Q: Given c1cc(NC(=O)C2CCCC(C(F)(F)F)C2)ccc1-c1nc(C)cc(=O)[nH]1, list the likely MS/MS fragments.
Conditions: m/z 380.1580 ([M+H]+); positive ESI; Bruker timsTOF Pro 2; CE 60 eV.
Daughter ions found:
84.0455 <22>; 91.0554 <3>; 92.0505 <10>; 109.0458 <8>; 111.0614 <16>; 119.0615 <100>; 120.0451 <10>; 131.0677 <14>; 151.0738 <2>; 202.0984 <7>; 297.1226 <2>
